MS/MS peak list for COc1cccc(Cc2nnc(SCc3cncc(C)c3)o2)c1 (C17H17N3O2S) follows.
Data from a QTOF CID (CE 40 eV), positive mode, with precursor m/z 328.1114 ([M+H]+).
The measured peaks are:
MAJOR, >30%: 107.073 [C7H9N+]
MODERATE, 5-30%: 106.066 [C7H8N+]	138.038 [C7H8NS+]
MINOR, <5%: 92.050 [C6H6N+]	121.067	181.044 [C8H9N2OS+]
